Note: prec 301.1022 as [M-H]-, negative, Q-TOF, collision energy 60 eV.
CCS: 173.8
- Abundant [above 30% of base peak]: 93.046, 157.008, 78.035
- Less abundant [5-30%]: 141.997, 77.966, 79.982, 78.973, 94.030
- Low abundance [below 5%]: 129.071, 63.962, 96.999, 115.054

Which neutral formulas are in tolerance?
C16H18N2O2S (+1.9 ppm), C11H18F4N2OS (+6.2 ppm), C18H16F2O2 (-7.8 ppm), C9H18F3N4O2P (-8.2 ppm); 48 CHNOPSFCl formulas within 10 ppm
Formula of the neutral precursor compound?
C16H18N2O2S
Moieties:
sulfonamide; benzene ring; pyridine
In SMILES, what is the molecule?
CC1(CNS(=O)(=O)c2cccnc2)Cc2ccccc2C1
Exam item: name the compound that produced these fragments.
N-[(2-methyl-2,3-dihydro-1H-inden-2-yl)methyl]pyridine-3-sulfonamide
